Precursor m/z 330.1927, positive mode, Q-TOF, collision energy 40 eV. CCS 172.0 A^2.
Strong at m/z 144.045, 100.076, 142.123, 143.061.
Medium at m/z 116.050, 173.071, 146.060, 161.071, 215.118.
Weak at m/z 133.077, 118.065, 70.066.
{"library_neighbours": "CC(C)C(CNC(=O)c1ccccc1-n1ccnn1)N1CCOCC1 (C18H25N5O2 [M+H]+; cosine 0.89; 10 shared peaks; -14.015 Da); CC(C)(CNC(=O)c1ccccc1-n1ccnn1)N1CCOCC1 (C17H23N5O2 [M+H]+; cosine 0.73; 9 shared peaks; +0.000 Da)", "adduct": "[M+H]+", "formula": "C17H23N5O2", "fragments": "142.123 C8H16NO+; 116.050 C8H6N+; 100.076 C5H10NO+", "diagnostic_ions": "100.076 = methylene-morpholinium", "smiles": "CC(CNC(=O)c1ccccc1-n1ccnn1)CN1CCOCC1"}
